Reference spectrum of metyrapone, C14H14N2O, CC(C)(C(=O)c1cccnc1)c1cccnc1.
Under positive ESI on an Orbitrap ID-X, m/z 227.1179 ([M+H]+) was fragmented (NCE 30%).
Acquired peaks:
{"mz_array": [106.065,120.080,121.088,227.118],
 "intensity_array": [61,66,999,228],
 "annotation": ["C7H8N+","C8H10N+","C8H11N+","C14H15N2O+"]}
